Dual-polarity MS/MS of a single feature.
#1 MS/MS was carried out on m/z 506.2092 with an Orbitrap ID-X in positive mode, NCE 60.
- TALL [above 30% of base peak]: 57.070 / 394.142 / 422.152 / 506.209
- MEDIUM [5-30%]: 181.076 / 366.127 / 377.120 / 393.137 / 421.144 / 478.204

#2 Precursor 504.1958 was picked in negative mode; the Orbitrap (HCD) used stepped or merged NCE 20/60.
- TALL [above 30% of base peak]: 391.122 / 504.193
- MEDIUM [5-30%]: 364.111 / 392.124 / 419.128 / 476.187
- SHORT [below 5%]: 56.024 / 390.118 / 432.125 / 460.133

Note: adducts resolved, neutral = 505.2019 from 506.2092 as [M+H]+, 505.2031 from 504.1958 as [M-H]-.
MolecularFormula: C29H24FN7O
Assigned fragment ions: from the [M-H]- precursor, 390.118 C24H13FN5-
Likely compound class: Pyridines and derivatives / Phenylpyridines
Structure, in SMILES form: c1(-c2nc3c(-c4cccc(F)c4)cncc3[nH]2)n[nH]c2ccc(-c3cncc(NC(=O)CC(C)C)c3)cc12
Proposed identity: Adavivint
